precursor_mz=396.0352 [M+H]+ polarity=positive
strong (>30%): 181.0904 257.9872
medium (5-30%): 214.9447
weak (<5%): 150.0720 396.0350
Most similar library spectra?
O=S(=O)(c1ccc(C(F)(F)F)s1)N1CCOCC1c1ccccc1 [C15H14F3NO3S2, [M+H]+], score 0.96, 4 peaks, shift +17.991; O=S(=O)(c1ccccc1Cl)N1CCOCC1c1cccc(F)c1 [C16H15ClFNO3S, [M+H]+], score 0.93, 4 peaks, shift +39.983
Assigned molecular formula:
C15H13F4NO3S2
Give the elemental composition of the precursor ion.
C15H14F4NO3S2+
Which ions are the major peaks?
214.9447 C5H2F3O2S2+
If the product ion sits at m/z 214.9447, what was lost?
C10H12FNO
What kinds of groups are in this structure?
sulfonamide; benzene ring; morpholine; thiophene; trifluoromethyl; aryl fluoride
Which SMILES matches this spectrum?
O=S(=O)(c1ccc(C(F)(F)F)s1)N1CCOCC1c1cccc(F)c1
Instrument:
Bruker timsTOF Pro 2
Which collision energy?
20 eV
Collision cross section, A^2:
171.8
